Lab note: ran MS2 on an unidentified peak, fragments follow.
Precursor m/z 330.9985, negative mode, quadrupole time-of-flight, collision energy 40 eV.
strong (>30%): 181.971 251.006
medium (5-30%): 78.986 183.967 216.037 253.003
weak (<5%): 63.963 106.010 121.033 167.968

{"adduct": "[M-H]-", "neutral_mass": "332.0056", "precursor_ion": "C12H12ClN2O3S2-", "fragments": "251.006 C11H8ClN2OS-, 216.037 C11H8N2OS-, 181.971 C7H3ClN2S-", "formula": "C12H13ClN2O3S2", "groups": "amide; benzene ring; thiazole; aryl chloride", "smiles": "CC(C)(C(=O)Nc1nc2ccc(Cl)cc2s1)S(C)(=O)=O", "name": "N-(6-chloro-1,3-benzothiazol-2-yl)-2-methanesulfonyl-2-methylpropanamide"}
